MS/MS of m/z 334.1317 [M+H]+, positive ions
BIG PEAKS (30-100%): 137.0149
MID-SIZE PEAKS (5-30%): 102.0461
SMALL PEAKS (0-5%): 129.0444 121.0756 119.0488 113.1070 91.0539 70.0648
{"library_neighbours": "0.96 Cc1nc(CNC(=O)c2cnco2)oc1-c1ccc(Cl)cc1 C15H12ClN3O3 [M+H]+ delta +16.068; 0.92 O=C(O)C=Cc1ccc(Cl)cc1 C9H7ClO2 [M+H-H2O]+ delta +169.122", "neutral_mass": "333.1244", "formula": "C17H20ClN3O2", "precursor_ion": "C17H21ClN3O2+", "smiles": "Cc1nc(CN2CC(=O)N(C)C(C)C2)oc1-c1ccc(Cl)cc1", "instrument": "Orbitrap ID-X", "collision_energy": "NCE 60%"}
